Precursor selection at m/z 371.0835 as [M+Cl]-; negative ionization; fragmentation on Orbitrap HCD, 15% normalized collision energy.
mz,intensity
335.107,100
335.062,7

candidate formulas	C16H20N2O4S (-0.8 ppm), C10H21N6O3PS (+2.2 ppm), C17H21FN2S2 (+3.2 ppm), C13H21FN2O5S (-4.2 ppm); 44 CHNOPSFCl formulas within 5 ppm
formula	C16H20N2O4S
smiles	C1CN(C(=O)c2ccc3c(c2)C(C)(C)C(=O)N3)CC1S(C)(=O)=O
